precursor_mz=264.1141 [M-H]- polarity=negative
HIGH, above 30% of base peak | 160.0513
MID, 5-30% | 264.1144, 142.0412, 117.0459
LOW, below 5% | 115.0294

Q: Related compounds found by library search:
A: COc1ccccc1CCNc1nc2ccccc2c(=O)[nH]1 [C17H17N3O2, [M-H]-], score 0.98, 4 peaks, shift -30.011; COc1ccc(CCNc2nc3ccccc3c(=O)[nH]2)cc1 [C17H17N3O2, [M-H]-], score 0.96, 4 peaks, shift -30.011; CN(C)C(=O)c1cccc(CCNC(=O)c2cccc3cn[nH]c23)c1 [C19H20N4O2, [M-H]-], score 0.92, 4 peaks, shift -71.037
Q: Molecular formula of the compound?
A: C16H15N3O
Q: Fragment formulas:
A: 160.0513 C8H6N3O-, 142.0412 C8H4N3-, 117.0459 C7H5N2-
Q: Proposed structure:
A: c1cccc(CCNc2nc3ccccc3c(=O)[nH]2)c1
Q: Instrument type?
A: Bruker timsTOF Pro 2
Q: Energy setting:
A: stepped 20/40/60 eV
Q: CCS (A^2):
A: 237.1
